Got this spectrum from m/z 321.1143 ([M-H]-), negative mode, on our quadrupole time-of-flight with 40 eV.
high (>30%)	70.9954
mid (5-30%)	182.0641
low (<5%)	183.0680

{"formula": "C13H18N6O2S", "smiles": "Cc1nc(C2CCCOC2)sc1C(=O)NCc1nnnn1C"}
